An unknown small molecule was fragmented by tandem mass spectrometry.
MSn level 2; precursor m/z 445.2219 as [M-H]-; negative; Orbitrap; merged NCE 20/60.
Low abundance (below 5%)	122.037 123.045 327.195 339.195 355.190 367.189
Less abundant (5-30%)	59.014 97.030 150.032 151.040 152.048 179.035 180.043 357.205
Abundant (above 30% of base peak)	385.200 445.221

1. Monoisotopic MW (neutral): 446.2305
2. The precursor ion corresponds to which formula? C25H33O7-
3. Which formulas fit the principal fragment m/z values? 385.200 C23H29O5-; 357.205 C22H29O4-; 179.035 C9H7O4-; 151.040 C8H7O3-; 59.014 C2H3O2-
4. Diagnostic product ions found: 59.014 = acetate or sugar cross-ring ion
5. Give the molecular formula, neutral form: C25H34O7
6. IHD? 9
7. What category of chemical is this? Organoheterocyclic compounds / Benzofurans
8. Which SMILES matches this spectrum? c1(CO)cc(O)c2c(c1C=O)OC1(C2)C(C)CCC2C(C)(C)C(OC(C)=O)C(O)CC21C
